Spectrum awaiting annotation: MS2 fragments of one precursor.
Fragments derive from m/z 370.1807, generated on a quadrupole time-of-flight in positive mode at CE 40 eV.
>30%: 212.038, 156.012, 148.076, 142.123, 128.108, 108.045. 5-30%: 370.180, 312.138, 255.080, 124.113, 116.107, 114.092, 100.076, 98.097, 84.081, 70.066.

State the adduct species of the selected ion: [M+H]+. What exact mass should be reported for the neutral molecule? 369.1722. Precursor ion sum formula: C17H28N3O4S+. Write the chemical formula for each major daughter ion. 255.080 C11H15N2O3S+; 212.038 C9H10NO3S+; 156.012 C6H6NO2S+; 148.076 C9H10NO+; 142.123 C8H16NO+; 128.108 C7H14NO+; 98.097 C6H12N+; 84.081 C5H10N+. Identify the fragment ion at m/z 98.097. C6H12N+. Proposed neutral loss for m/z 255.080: C6H13NO. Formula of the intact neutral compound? C17H27N3O4S. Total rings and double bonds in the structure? 6. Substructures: amide, tertiary amine, sulfonamide, benzene ring, morpholine. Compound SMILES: CCC(=O)Nc1ccc(S(=O)(=O)NCCN2CC(C)OC(C)C2)cc1.
